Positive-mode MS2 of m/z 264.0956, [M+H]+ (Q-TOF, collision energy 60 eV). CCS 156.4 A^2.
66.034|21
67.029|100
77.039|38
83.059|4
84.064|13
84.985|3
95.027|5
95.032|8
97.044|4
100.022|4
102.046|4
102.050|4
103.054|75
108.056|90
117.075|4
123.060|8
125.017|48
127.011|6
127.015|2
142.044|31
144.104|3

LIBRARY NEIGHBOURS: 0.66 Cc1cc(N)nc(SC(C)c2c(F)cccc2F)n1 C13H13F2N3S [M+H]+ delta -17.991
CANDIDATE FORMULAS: C13H14FN3S (-3.5 ppm), C13H11F2N3O (+5.0 ppm), C7H14ClN7O2 (-5.4 ppm), C12H13N3O4 (-8.7 ppm), C16H10FN3 (+9.3 ppm); 18 CHNOPSFCl formulas within 10 ppm
FORMULA: C13H14FN3S
PRECURSOR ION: C13H15FN3S+
DIAGNOSTIC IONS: 77.039 = phenyl
SMILES: Cc1cc(N)nc(SC(C)c2ccc(F)cc2)n1
NAME: 2-{[1-(4-fluorophenyl)ethyl]sulfanyl}-6-methylpyrimidin-4-amine
